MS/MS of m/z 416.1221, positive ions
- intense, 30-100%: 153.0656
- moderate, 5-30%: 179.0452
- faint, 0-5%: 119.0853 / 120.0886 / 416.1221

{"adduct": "[M+H]+", "neutral_mass": "415.1144", "candidate_formulas": "C22H20F2NO3P (-0.2 ppm), C21H16F3N3O3 (+1.1 ppm), C12H25ClF3N3O5S (-1.8 ppm), C15H27ClNO8P (-3.5 ppm), C24H15F2N3O2 (+3.8 ppm); 97 CHNOPSFCl formulas within 5 ppm", "formula": "C21H16F3N3O3", "precursor_ion": "C21H17F3N3O3+", "smiles": "COc1ccncc1C(=O)NC(=O)Nc1ccc(-c2ccccc2)c(C(F)(F)F)c1", "name": "S1P1 Agonist III", "instrument": "Orbitrap ID-X", "collision_energy": "NCE 20%"}
